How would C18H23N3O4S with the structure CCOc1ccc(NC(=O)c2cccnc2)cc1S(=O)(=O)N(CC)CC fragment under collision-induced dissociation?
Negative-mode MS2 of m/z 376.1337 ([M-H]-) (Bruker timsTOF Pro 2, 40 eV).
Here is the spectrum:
MINOR [≤ 5 %]	211.051 [C12H7N2O2-]; 225.067 [C13H9N2O2-]
MODERATE [5–30 %]	227.046; 269.060 [C11H13N2O4S-]; 276.021; 347.096 [C16H17N3O4S-]
MAJOR [> 30 %]	134.025; 212.059 [C12H8N2O2-]
